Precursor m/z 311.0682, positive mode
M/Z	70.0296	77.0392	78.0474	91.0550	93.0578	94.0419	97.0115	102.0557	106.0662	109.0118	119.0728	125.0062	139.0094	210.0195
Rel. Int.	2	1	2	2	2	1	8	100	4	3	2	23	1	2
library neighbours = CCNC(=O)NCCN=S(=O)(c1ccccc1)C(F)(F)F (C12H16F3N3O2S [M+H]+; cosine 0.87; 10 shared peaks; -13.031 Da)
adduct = [M+H]+
formula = C11H13F3N2O3S
fragments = 102.0557 C4H8NO2+
smiles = C(CN=S(=O)(c1ccccc1)C(F)(F)F)NC(=O)OC
instrument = Bruker timsTOF Pro 2
collision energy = 40 eV
